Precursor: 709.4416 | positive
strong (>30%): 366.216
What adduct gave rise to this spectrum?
[2M+Na]+
Monoisotopic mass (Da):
343.2260
Suggest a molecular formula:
C20H29N3O2
State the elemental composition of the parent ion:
C40H58N6NaO4+
Determine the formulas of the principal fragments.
366.216 C20H29N3NaO2+
MS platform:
Bruker timsTOF Pro 2
Energy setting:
stepped 20/40/60 eV
CCS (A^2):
275.2
